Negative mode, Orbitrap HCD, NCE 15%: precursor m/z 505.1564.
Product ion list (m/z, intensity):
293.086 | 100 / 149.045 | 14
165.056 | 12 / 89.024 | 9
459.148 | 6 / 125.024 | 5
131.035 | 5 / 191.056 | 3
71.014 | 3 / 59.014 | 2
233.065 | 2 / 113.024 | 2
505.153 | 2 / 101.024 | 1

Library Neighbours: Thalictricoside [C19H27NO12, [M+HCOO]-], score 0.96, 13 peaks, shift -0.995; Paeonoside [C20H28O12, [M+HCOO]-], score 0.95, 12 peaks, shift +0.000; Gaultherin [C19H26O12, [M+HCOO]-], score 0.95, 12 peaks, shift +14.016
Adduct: [M+HCOO]-
Formula: C20H28O12
Class: Organooxygen compounds / Carbohydrates and carbohydrate conjugates
Name: Neolloydosin
Smiles: C1(O)C(COC2OCC(O)C(O)C2O)OC(Oc2ccc(C(C)=O)cc2OC)C(O)C1O
